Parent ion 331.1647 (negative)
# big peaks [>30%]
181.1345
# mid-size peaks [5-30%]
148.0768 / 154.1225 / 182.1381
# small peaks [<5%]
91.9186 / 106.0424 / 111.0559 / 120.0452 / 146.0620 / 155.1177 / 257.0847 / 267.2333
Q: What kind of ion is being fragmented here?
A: [M-H]-
Q: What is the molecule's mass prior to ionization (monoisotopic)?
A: 332.1736
Q: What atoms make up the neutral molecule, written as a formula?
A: C18H24N2O4
Q: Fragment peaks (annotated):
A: 181.1345 C10H17N2O-, 155.1177 C8H15N2O-, 154.1225 C9H16NO-, 148.0768 C9H10NO-
Q: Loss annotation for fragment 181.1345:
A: C8H6O3
Q: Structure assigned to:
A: 4-[2-(4-methylpiperidin-1-yl)acetyl]-2,3,4,5-tetrahydro-1,4-benzoxazepine-5-carboxylic acid
Q: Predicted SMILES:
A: CC1CCN(CC(=O)N2CCOc3ccccc3C2C(=O)O)CC1
Q: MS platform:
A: Bruker timsTOF Pro 2
Q: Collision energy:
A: 40 eV
Q: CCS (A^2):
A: 254.9
